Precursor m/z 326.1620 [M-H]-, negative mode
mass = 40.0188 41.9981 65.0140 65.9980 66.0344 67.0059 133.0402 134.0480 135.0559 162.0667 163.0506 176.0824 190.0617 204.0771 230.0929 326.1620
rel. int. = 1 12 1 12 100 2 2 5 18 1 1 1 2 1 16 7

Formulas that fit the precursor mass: C13H26FNO7 (-0.2 ppm), C17H29NOS2 (+0.7 ppm), C17H21N5O2 (-0.8 ppm), C12H21F4N5O (+3.2 ppm), C14H22FN5O3 (-4.3 ppm); 14 CHNOPSFCl formulas within 5 ppm. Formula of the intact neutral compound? C17H21N5O2. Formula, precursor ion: C17H20N5O2-. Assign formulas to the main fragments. 230.0929 C12H12N3O2-, 135.0559 C7H7N2O-, 66.0344 C4H4N-. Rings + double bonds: 10. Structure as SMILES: Cn1cc(CC2CCN(C(=O)c3cc(=O)[nH]c(C4CC4)n3)C2)cn1. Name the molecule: 2-cyclopropyl-6-{3-[(1-methyl-1H-pyrazol-4-yl)methyl]pyrrolidine-1-carbonyl}-3,4-dihydropyrimidin-4-one. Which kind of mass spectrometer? Orbitrap ID-X. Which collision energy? NCE 60.
